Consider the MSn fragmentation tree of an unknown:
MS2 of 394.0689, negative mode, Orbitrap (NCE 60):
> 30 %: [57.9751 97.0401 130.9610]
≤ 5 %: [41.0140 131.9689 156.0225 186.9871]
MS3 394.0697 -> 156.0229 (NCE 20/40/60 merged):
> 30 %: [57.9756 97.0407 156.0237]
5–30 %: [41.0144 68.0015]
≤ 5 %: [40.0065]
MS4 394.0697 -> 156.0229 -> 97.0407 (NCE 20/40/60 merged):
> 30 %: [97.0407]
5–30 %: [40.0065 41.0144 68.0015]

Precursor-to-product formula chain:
C20H16N3O2S2- -(C15H10OS)-> C5H6N3OS- -(CHNS)-> C4H5N2O-
- Adduct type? [M-H]-
- What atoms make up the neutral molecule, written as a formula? C20H17N3O2S2
- Give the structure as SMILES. CCC(=O)Nc1nnc(SCC(=O)c2ccc3c(c2)Cc2ccccc2-3)s1
